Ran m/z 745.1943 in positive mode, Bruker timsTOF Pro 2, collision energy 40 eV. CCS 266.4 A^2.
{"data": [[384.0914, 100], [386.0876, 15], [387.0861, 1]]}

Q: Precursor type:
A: [2M+Na]+
Q: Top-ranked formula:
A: C15H23NO5S2
Q: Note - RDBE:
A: 5
